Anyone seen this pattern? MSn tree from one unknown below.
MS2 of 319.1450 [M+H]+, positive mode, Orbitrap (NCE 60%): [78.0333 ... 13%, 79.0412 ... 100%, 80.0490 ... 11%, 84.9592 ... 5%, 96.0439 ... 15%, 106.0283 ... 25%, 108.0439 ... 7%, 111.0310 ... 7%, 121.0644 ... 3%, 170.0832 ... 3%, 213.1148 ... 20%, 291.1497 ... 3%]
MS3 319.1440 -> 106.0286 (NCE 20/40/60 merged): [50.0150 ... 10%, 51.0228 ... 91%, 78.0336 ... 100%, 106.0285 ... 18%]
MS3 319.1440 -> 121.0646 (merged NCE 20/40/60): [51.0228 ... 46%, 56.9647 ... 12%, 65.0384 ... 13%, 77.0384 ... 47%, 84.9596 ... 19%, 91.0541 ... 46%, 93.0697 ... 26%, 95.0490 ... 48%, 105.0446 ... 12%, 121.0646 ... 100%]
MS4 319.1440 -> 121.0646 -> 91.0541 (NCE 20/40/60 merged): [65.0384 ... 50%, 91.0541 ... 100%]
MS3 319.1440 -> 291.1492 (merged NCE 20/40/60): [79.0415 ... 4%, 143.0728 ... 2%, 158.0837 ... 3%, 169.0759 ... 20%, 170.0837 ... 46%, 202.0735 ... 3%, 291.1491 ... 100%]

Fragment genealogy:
C20H19N2O2+ -(C14H15NO)-> C6H4NO+
C20H19N2O2+ -(C12H10N2O)-> C8H9O+ -(CH2O)-> C7H7+
C20H19N2O2+ -(CO)-> C19H19N2O+
What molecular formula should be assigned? C20H18N2O2. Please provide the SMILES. c1cc(C)c(C)cc1Oc1ccc(NC(=O)c2ccncc2)cc1.
